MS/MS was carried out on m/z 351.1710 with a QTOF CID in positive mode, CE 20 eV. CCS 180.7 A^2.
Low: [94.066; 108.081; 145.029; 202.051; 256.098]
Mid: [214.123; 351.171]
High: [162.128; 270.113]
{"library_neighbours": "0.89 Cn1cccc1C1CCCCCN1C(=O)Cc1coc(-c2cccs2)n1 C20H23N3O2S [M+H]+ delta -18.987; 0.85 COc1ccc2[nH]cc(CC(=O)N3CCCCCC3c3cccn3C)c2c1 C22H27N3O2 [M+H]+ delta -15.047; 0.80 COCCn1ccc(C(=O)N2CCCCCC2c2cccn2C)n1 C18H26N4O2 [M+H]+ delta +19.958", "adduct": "[M+H]+", "formula": "C21H22N2O3", "precursor_ion": "C21H23N2O3+", "fragments": "270.113 C16H16NO3+; 214.123 C14H16NO+; 162.128 C11H16N+; 108.081 C7H10N+; 94.066 C6H8N+", "groups": "amide, benzene ring", "smiles": "c1(=O)oc(C(=O)N2CCCCCC2c2cccn2C)cc2ccccc12"}
